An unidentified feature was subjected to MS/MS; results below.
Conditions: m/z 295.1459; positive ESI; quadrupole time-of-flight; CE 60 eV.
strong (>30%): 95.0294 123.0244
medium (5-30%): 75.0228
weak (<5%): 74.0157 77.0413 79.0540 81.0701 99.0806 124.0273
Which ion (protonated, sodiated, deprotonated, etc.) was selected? [M+H]+. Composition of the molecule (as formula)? C15H19FN2O3. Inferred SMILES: CC1(NC(=O)CNC(=O)c2cccc(F)c2)CCOCC1.
